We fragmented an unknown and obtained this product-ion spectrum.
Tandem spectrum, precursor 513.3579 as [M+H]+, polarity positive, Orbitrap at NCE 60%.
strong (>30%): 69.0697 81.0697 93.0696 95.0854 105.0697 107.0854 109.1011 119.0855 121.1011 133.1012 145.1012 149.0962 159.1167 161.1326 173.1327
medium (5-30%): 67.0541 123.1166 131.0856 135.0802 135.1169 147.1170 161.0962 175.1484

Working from [M+H]+: M = 513.3579 - 1.0073 = 512.3506 Da.
Within 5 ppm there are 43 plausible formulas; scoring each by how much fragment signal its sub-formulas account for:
C25H48N6O3S -0.5 ppm, 100%
C32H48O5 +0.9 ppm, 100%
C23H42F2N10O -1.0 ppm, 100%
C29H49FO6 -1.4 ppm, 100%
C33H44N4O -1.7 ppm, 100%
Result: C32H48O5 (+0.9 ppm, RDBE 9). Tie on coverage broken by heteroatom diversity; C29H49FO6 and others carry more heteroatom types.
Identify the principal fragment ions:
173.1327 C13H17+, loss of C19H32O5
149.0962 C10H13O+, loss of C22H36O4
121.1011 C9H13+, loss of C23H36O5
119.0855 C9H11+, loss of C23H38O5
109.1011 C8H13+, loss of C24H36O5
107.0854 C8H11+, loss of C24H38O5
95.0854 C7H11+, loss of C25H38O5
Bond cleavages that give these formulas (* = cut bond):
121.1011 *C1C(C)C(C)CCC1(*)C
Ontology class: Lipids and lipid-like molecules > Prenol lipids > Triterpenoids
Genus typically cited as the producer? Boswellia
Answer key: AKBA (C32H48O5); SMILES CC(=O)OC1CCC2(C)C(CCC3(C)C2C(=O)C=C2C4C(C)C(C)CCC4(C)CCC23C)C1(C)C(=O)O
